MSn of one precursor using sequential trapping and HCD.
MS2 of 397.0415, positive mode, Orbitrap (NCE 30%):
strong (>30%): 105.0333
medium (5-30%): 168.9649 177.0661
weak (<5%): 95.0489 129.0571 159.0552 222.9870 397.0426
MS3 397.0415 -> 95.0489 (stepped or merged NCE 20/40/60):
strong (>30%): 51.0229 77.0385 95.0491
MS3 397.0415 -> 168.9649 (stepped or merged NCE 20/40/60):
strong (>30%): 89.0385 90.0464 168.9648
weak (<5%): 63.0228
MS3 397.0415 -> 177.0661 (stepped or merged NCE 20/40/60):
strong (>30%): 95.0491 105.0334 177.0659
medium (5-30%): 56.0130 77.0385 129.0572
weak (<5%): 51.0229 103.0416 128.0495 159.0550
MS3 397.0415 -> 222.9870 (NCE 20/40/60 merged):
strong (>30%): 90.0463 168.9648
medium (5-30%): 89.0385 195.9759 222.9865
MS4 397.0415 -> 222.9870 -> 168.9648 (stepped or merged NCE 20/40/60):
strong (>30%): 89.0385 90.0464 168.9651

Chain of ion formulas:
C17H14BrN6O+ -(C10H8N6O)-> C7H6Br+
ADDUCT: [M+H]+
FORMULA: C17H13BrN6O
SMILES: Brc1ccccc1Cc1nnn(Cc2noc(-c3ccccc3)n2)n1
